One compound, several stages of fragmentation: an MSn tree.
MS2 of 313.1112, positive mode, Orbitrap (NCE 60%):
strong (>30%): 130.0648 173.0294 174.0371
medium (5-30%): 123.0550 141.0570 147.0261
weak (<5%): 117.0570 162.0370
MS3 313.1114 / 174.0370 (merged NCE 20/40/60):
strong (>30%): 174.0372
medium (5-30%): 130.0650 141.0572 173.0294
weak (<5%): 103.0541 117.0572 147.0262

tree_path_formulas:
C16H17N4OS+, minus C6H9N3O gives C10H8NS+
Adduct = [M+H]+
Formula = C16H16N4OS
Smiles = Cc1cc(C(=O)NCc2cccnc2-c2ccsc2)n(C)n1
